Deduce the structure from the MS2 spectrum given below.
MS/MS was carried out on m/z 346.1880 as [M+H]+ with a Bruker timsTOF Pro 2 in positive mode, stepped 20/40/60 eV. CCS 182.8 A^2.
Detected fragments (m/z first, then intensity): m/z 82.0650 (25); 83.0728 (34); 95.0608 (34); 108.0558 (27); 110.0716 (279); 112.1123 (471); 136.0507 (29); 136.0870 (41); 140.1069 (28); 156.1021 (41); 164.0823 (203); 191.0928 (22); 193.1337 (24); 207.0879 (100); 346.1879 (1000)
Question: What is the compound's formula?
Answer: C17H23N5O3
Question: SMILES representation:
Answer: CCCC12CCCN1C(=O)N(C1CCN(c3cnn(C)c3)C1=O)C2=O
Question: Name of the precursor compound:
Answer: 2-[1-(1-methyl-1H-pyrazol-4-yl)-2-oxopyrrolidin-3-yl]-7a-propyl-hexahydro-1H-pyrrolo[1,2-c]imidazole-1,3-dione
